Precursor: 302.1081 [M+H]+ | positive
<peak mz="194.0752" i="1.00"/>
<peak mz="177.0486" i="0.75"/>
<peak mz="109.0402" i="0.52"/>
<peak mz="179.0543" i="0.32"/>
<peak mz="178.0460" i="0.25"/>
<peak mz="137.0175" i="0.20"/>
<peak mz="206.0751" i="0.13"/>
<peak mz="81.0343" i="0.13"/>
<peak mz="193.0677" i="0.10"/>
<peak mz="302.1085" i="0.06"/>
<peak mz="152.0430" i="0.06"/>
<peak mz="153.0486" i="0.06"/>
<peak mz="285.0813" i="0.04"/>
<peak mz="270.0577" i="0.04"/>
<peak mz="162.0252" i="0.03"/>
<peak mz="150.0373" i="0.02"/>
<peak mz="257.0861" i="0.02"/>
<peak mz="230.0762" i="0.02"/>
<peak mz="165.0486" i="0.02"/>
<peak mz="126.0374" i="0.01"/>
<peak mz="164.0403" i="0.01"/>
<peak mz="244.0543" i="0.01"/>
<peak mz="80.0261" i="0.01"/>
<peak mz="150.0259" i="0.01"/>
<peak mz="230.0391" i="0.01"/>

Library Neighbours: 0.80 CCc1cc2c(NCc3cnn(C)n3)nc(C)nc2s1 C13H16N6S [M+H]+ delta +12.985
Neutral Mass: 301.0997
Formula: C14H15N5OS
Fragments: 285.0813 C14H13N4OS+, 270.0577 C13H10N4OS+, 206.0751 C10H12N3S+, 194.0752 C9H12N3S+, 177.0486 C9H9N2S+, 109.0402 C5H5N2O+
Smiles: CCc1cc2c(NCc3ccc(=O)[nH]n3)nc(C)nc2s1
Instrument: Bruker timsTOF Pro 2
Collision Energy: 40 eV
